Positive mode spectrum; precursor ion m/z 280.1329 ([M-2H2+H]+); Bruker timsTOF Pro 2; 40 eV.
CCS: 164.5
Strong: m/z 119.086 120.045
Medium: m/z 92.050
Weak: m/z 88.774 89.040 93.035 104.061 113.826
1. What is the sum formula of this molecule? C18H21NO2
2. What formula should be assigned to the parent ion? C18H18NO2+
3. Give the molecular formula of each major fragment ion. 120.045 C7H6NO+; 119.086 C9H11+; 93.035 C6H5O+; 92.050 C6H6N+; 89.040 C7H5+
4. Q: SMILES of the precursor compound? OCc1ccc(CN(C2CC2)C2CCc3ccccc32)o1
5. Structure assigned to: (5-{[cyclopropyl(2,3-dihydro-1H-inden-1-yl)amino]methyl}furan-2-yl)methanol
